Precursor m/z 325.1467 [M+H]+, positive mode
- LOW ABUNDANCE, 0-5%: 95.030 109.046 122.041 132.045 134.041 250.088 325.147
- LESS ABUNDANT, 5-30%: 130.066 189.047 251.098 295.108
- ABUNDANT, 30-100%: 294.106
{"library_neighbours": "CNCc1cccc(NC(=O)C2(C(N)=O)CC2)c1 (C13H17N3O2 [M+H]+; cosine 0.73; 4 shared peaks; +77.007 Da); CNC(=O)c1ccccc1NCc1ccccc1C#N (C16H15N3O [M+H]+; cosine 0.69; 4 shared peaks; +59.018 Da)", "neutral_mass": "324.1386", "formula": "C18H17FN4O", "precursor_ion": "C18H18FN4O+", "diagnostic_ions": "109.046 = fluorobenzyl", "rdbe": "12", "smiles": "c1cc(C(=O)Nc2cccc(CNC)c2)nn1-c1ccc(F)cc1", "name": "1-(4-fluorophenyl)-N-{3-[(methylamino)methyl]phenyl}-1H-pyrazole-3-carboxamide", "instrument": "Bruker timsTOF Pro 2", "collision_energy": "stepped 20/40/60 eV", "ccs": "192.4"}
